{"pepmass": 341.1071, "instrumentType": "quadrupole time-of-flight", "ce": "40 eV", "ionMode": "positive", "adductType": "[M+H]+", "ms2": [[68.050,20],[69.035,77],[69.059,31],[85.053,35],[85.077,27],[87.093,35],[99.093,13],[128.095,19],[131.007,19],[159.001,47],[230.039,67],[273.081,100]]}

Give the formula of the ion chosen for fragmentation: C16H19ClFN2O3+
Which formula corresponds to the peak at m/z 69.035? C4H5O+
Proposed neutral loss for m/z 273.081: C4H4O
Predicted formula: C16H18ClFN2O3
Total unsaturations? 8
Which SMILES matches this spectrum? O=C(COc1cccc(Cl)c1F)N1CCN(C(=O)C2CC2)CC1
What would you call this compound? 2-(3-chloro-2-fluorophenoxy)-1-(4-cyclopropanecarbonylpiperazin-1-yl)ethan-1-one
